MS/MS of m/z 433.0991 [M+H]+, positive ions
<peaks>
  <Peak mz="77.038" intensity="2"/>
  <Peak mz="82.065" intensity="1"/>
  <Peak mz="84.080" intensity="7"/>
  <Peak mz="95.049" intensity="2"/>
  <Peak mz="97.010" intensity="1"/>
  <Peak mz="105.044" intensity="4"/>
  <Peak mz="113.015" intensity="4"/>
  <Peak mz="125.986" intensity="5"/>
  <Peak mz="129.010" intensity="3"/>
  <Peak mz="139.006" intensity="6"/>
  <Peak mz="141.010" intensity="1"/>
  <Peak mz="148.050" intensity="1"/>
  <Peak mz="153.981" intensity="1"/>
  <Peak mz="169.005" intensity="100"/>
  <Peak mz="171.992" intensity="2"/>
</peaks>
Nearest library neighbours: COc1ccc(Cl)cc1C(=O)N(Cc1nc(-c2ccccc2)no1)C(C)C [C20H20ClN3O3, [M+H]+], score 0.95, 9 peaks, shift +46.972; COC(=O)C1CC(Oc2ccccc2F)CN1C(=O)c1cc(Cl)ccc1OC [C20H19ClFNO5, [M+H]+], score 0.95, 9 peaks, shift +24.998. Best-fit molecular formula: C21H21ClN2O4S. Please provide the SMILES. COc1ccc(Cl)cc1C(=O)N(CC1CCCO1)c1nc2c(OC)cccc2s1. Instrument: Orbitrap ID-X. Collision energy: 60% (normalized).
